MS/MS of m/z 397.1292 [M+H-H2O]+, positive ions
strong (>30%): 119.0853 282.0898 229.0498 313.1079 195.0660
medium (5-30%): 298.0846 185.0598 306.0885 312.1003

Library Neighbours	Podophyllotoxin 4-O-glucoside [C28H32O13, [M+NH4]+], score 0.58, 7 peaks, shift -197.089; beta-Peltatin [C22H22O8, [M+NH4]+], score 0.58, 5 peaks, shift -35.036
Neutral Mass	414.1315
Formula	C22H22O8
Precursor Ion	C22H21O7+
Fragments	313.1079 C18H17O5+; 298.0846 C17H14O5+; 282.0898 C17H14O4+; 229.0498 C13H9O4+; 195.0660 C10H11O4+
Np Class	Shikimates and Phenylpropanoids > Lignans > Arylnaphthalene and aryltetralin lignans
Smiles	COc1cc(C2c3cc4c(cc3C(O)C3COC(=O)C23)OCO4)cc(OC)c1OC
Reported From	Sinopodophyllum hexandrum, Podophyllum peltatum and 37 more
Instrument	Orbitrap ID-X
Collision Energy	30% (normalized)
